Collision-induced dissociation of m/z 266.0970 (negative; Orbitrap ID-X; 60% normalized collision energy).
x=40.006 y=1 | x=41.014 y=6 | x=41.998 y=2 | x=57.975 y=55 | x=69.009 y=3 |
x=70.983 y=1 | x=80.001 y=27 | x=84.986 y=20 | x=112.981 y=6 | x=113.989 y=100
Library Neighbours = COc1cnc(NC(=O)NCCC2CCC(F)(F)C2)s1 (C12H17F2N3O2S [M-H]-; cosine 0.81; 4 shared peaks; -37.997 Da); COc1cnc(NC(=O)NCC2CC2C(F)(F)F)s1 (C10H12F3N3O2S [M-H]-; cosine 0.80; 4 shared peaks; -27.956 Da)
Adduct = [M-H]-
Candidate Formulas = C12H17N3O2S (+0.5 ppm), C12H14F5N (-1.4 ppm), C9H15F2N3O4 (+4.5 ppm), C7H12F3N7O (-4.7 ppm); 10 CHNOPSFCl formulas within 5 ppm
Formula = C12H17N3O2S
Fragments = 113.989 C3H2N2OS-; 112.981 C3HN2OS-; 84.986 C2HN2S-; 69.009 C2HN2O-; 41.014 CHN2-
Smiles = COc1cnc(NC(=O)NCC2CC=CCC2)s1
Name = 1-[(cyclohex-3-en-1-yl)methyl]-3-(5-methoxy-1,3-thiazol-2-yl)urea
